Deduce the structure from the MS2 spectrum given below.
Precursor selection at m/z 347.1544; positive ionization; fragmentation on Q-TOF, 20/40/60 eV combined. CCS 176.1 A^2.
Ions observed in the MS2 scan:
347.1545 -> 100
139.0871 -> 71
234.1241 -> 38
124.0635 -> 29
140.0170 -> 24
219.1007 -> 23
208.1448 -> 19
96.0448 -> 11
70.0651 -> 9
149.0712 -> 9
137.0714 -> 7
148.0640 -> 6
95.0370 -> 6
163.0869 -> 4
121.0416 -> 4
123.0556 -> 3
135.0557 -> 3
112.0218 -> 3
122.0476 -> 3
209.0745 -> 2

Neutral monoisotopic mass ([M+H]+): 347.1544 - 1.0073 = 346.1471 Da
We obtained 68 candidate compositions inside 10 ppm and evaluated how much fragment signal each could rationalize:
C14H23FN4O3S -1.1 ppm, 96%
C17H22N4O2S +2.2 ppm, 96%
C15H27N2O3PS -2.5 ppm, 68%
C9H18F4N8O2 -5.1 ppm, 76%
C14H20F2N4O4 +5.4 ppm, 86%
Fragment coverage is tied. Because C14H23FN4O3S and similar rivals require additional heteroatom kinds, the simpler C17H22N4O2S is chosen (+2.2 ppm; RDBE 9).
Fragments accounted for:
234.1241 C12H16N3O2+, loss of C5H7NS
219.1007 C11H13N3O2+, loss of C6H10NS
208.1448 C11H18N3O+, loss of C6H5NOS
140.0170 C6H6NOS+, loss of C11H17N3O
139.0871 C7H11N2O+, loss of C10H12N2OS
124.0635 C6H8N2O+, loss of C11H15N2OS
96.0448 C5H6NO+, loss of C12H17N3OS
Fragmentation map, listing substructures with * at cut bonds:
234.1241 *C(=O)N1CCC(Oc2cccnc2N(C)C)C1
208.1448 *N1CCC(Oc2cccnc2N(C)C)C1
140.0170 *C(=O)Nc1cscc1C
139.0871 *Oc1cccnc1N(C)C
These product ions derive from Cc1cscc1NC(=O)N1CCC(Oc2cccnc2N(C)C)C1, molecular formula C17H22N4O2S.
